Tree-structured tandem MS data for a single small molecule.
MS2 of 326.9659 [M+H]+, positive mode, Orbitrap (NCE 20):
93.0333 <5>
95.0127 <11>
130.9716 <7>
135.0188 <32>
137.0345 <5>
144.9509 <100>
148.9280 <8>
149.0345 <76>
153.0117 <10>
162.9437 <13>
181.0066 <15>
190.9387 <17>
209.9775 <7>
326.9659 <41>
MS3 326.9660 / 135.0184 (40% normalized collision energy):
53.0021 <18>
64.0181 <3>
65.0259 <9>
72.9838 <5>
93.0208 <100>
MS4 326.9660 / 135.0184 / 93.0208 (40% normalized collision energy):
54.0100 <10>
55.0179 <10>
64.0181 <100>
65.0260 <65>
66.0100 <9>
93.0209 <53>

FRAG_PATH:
C12H8ClN2O3S2+, minus C6H5ClOS2 gives C6H3N2O2+, minus CNO gives C5H3NO+
Proposed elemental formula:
C12H7ClN2O3S2
Canonical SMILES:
c1(-c2nnc(SCC(=O)c3ccc(Cl)s3)o2)ccco1
